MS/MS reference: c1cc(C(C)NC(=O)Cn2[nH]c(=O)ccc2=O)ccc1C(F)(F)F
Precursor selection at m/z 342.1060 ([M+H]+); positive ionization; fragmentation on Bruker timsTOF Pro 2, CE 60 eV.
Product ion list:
133.046=100.0 80.013=81.1 153.051=21.1[C9H7F2+] 173.054=16.7 153.055=12.4 113.036=9.7 125.035=9.7[C5H5N2O2+] 95.011=7.3 98.024=5.8 97.041=5.2 104.063=5.0 105.066=4.6 127.037=4.6 173.059=4.2 70.067=3.9 70.029=3.6[C3H4NO+]
Collision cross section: 180.6
